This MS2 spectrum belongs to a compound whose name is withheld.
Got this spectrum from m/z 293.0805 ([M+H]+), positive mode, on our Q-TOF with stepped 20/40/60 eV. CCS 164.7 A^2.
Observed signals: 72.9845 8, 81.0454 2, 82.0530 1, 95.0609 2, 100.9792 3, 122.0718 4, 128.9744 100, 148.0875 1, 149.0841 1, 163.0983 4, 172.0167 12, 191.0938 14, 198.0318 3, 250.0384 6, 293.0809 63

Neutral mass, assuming [M+H]+: 293.0805 - 1.0073 = 292.0732 Da.
58 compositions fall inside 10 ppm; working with C13H13ClN4O2 (+1.8 ppm; RDBE 9).
Sub-formulas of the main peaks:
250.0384 C11H9ClN3O2+, loss of C2H5N
191.0938 C9H11N4O+, loss of C4H3ClO
172.0167 C7H7ClNO2+, loss of C6H7N3
128.9744 C5H2ClO2+, loss of C8H12N4
72.9845 C3H2Cl+, loss of C10H12N4O2
Interpreted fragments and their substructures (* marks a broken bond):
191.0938 *C(=O)N1CCN(c2cnccn2)CC1
128.9744 *C(=O)c1ccc(Cl)o1
Hence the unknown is n1ccncc1N1CCN(C(=O)c2ccc(Cl)o2)CC1, corresponding to C13H13ClN4O2.
